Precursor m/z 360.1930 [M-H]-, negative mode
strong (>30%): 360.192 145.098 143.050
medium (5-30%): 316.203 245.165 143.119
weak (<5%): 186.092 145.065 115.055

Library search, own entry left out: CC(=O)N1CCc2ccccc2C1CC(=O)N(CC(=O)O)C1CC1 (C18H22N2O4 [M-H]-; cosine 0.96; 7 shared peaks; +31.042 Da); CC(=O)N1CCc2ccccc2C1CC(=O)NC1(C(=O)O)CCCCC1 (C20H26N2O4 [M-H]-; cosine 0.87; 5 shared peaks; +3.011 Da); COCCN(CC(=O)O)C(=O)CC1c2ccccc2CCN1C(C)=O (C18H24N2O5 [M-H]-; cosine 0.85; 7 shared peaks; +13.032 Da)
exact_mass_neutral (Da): 361.2002
Give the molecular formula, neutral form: C19H27N3O4
Q: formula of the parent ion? C19H26N3O4-
Which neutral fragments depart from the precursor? CO2 (carbon dioxide) to 316.203
How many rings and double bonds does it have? 8
Write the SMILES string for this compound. CC(=O)N1CCc2ccccc2C1CC(=O)N(CCN(C)C)CC(=O)O
Identify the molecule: 2-[2-(2-acetyl-1,2,3,4-tetrahydroisoquinolin-1-yl)-N-[2-(dimethylamino)ethyl]acetamido]acetic acid
MS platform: Bruker timsTOF Pro 2
Energy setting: 20/40/60 eV combined
Collision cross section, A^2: 190.0
